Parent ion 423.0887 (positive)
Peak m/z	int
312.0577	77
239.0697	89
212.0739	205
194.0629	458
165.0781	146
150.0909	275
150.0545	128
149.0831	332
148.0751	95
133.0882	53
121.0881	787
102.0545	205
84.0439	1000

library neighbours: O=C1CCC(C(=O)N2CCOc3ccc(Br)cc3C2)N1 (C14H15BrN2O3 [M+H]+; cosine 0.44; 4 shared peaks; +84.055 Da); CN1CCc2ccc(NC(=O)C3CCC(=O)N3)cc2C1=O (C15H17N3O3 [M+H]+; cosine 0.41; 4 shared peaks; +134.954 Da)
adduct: [M+H]+
neutral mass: 422.0818
candidate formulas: C15H22N2O8S2 (-0.8 ppm), C11H18F4N6O3S2 (-0.9 ppm), C25H15N2O3P (-1.4 ppm); 140 CHNOPSFCl formulas within 5 ppm
formula: C15H22N2O8S2
smiles: Cc1ccc(S(=O)(=O)NC(CCC(=O)O)C(=O)O)c(C)c1N(C)S(C)(=O)=O
instrument: Orbitrap ID-X
collision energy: 30% (normalized)
